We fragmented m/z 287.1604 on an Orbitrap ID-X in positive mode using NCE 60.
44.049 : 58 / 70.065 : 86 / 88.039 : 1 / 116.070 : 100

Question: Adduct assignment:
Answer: [M+H]+
Question: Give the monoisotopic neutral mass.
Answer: 286.1529
Question: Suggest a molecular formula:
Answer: C13H22N2O5
Question: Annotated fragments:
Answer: 116.070 C5H10NO2+; 70.065 C4H8N+; 44.049 C2H6N+
Question: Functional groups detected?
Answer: carboxylic acid; amide; carbamate; pyrrolidine
Question: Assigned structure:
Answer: CC(NC(=O)OC(C)(C)C)C(=O)N1CCCC1C(=O)O
Question: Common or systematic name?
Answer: Boc-ala-pro-oh
